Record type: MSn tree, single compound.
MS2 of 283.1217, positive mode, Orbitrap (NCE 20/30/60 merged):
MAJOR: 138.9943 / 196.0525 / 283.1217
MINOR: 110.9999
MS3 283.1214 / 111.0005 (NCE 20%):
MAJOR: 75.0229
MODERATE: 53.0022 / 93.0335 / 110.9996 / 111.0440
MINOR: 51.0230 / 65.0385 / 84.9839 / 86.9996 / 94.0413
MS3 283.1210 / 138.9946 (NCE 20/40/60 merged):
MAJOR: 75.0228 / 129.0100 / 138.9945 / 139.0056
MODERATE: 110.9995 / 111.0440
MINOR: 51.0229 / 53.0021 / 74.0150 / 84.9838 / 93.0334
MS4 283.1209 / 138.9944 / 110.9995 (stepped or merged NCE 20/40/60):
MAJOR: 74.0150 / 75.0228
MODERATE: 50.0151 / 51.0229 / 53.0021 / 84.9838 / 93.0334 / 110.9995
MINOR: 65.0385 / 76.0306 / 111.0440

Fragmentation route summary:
C14H20ClN2O2+, minus C8H16N2O2 gives C6H4Cl+
C14H20ClN2O2+, minus C7H16N2O gives C7H4ClO+, minus CO gives C6H4Cl+
- What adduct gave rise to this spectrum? [M+H]+
- Which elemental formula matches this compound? C14H19ClN2O2
- SMILES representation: O=C(NCCCN1CCOCC1)c1ccc(Cl)cc1
- Known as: Eprobemide
